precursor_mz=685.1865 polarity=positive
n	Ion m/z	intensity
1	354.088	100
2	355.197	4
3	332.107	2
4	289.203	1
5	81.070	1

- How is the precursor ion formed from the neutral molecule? [2M+Na]+
- Which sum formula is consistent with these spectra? C16H17N3O3S
- Assign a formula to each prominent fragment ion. 354.088 C16H17N3NaO3S+
- Which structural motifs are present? amide, sulfonamide, benzene ring, pyridine
- Substance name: 4-(cyclopropylsulfamoyl)-N-(3-methylpyridin-2-yl)benzamide
- Which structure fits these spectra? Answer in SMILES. n1cccc(C)c1NC(=O)c1ccc(S(=O)(=O)NC2CC2)cc1
- Which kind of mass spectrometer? Bruker timsTOF Pro 2
- Energy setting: 20/40/60 eV combined
- Collision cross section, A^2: 260.6
